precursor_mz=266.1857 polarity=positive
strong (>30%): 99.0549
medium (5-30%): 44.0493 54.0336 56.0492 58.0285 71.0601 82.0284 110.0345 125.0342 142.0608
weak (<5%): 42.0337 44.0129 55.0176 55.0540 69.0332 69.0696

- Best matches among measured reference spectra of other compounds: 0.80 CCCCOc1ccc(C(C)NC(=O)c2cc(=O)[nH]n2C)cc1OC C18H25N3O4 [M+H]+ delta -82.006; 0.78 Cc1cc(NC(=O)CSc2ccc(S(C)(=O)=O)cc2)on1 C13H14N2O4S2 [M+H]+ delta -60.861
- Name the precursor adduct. [M+H]+
- Mass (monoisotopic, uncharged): 265.1790
- Suggest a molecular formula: C14H23N3O2
- Groups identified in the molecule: amide; pyrazole
- Give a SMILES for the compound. CCC(NC(=O)c1cc(=O)[nH]n1C)C1CCCCC1
- Instrument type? Orbitrap ID-X
- Which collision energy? 60% (normalized)
